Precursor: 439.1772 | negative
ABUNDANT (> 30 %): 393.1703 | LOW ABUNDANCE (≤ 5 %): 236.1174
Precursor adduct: [M+HCOO]-
Formula: C25H22N4O
Major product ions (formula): 393.1703 C25H21N4O-
Which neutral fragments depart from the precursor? CH2O2 (formic acid from the adduct) to 393.1703
Give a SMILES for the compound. O=C(Cn1ccc2ccccc21)NC(Cc1ccccc1)c1nc2ccccc2[nH]1
Instrument: Orbitrap ID-X
CE: NCE 15
